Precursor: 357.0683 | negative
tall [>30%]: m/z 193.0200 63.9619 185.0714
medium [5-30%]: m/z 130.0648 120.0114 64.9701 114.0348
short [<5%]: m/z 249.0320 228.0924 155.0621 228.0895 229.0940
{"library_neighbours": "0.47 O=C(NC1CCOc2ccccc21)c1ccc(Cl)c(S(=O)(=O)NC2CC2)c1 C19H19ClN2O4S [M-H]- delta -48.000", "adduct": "[M-H]-", "neutral_mass": "358.0754", "candidate_formulas": "C15H19ClN2O4S (+0.5 ppm), C11H18O13 (+2.3 ppm), C11H23N2O5PS2 (-8.4 ppm); 137 CHNOPSFCl formulas within 10 ppm", "formula": "C15H19ClN2O4S", "precursor_ion": "C15H18ClN2O4S-", "rdbe": "7", "smiles": "O=C(NCC1CCCO1)c1ccc(Cl)c(S(=O)(=O)NC2CC2)c1", "instrument": "Bruker timsTOF Pro 2", "collision_energy": "60 eV", "ccs": "181.2"}
